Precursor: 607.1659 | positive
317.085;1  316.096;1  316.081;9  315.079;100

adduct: [2M+Na]+
formula: C14H16N2O3S
instrument: Bruker timsTOF Pro 2
collision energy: 40 eV
ccs: 243.2
